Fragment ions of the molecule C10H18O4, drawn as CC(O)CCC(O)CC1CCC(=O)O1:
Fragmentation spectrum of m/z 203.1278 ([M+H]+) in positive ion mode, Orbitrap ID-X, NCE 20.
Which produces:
1) mz[167.107]=0.03 [C10H15O2+]
2) mz[149.096]=0.10 [C10H13O+]
3) mz[121.101]=0.04 [C9H13+]
4) mz[107.085]=0.17 [C8H11+]
5) mz[85.064]=1.00 [C5H9O+]
6) mz[67.054]=0.04 [C5H7+]
7) mz[57.070]=0.02 [C4H9+]
